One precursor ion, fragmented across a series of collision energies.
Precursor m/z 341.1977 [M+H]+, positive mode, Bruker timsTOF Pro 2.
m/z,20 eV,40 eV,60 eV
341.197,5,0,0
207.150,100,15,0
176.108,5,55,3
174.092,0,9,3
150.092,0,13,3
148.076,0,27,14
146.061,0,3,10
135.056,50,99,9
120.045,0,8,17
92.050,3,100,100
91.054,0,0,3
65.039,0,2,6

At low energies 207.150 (C12H19N2O+) dominates the spectrum; 92.050 (C6H6N+) does so at high energies.
{"fragments": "207.150 C12H19N2O+, 176.108 C11H14NO+, 150.092 C9H12NO+, 148.076 C9H10NO+, 146.061 C9H8NO+, 135.056 C7H7N2O+, 120.045 C7H6NO+, 92.050 C6H6N+", "formula": "C19H24N4O2", "smiles": "CCN1CC(CN(C)C(=O)NCc2ccccn2)Oc2ccccc21", "name": "3-[(4-ethyl-3,4-dihydro-2H-1,4-benzoxazin-2-yl)methyl]-3-methyl-1-[(pyridin-2-yl)methyl]urea"}
